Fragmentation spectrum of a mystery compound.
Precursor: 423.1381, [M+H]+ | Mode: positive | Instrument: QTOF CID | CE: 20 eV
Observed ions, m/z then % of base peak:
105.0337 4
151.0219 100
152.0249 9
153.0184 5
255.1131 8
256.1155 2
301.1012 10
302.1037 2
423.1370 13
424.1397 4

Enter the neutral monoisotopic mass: 422.1300
Motif-indicating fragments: 105.0337 = benzoyl
Proposed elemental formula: C23H22N2O4S
Structure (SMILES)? COc1cc(NC(=O)c2cc3c(s2)CCC3)c(OC)cc1NC(=O)c1ccccc1
